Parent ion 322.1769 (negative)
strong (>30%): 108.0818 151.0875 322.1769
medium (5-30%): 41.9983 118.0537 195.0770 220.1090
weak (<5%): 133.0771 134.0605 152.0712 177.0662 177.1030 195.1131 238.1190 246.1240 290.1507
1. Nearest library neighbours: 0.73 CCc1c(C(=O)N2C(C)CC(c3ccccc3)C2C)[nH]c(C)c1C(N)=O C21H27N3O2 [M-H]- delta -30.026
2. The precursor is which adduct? [M-H]-
3. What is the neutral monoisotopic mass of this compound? 323.1845
4. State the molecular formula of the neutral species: C16H25N3O4
5. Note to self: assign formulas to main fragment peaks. 151.0875 C8H11N2O-, 108.0818 C7H10N-, 41.9983 CNO-
6. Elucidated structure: C1OCCN(C(=O)c2[nH]c(C)c(C(N)=O)c2CC)C1CCOC
7. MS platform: Orbitrap ID-X, MSn scans merged into one pseudo-MS2
8. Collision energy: NCE 20/40/45/60 merged
